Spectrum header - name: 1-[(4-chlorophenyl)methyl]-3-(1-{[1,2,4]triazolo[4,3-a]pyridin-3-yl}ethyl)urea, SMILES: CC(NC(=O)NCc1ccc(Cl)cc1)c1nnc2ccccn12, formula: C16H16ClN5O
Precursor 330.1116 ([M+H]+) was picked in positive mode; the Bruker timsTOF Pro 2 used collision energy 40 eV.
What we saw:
# m/z,relative abundance (%),assignment
78.034,3,
93.045,11,
120.056,100,C6H6N3+
125.015,3,C7H6Cl+
146.072,22,C8H8N3+
189.078,33,C9H9N4O+
